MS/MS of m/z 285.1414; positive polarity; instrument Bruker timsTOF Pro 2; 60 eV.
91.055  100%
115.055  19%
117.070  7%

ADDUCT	[M+H]+
FORMULA	C14H18F2N2O2
FRAGMENTS	115.055 C9H7+; 91.055 C7H7+
DIAGNOSTIC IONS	91.055 = benzyl/tropylium
RDBE	6
SMILES	O=C(NCC(F)F)N1CCOC(Cc2ccccc2)C1
